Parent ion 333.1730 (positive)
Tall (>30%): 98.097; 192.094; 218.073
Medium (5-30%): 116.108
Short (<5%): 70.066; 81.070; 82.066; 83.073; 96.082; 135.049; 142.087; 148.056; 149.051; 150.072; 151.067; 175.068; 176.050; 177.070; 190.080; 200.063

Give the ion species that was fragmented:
[M+H]+
So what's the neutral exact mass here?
332.1649
Formula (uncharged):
C17H21FN4O2
Label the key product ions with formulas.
218.073 C11H9FN3O+, 192.094 C10H11FN3+, 98.097 C6H12N+
In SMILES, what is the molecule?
CC(O)C1CCCN1C(=O)Nc1cc(-c2ccc(F)cc2)n(C)n1
MS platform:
Bruker timsTOF Pro 2
Collision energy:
40 eV
Collision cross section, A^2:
180.5
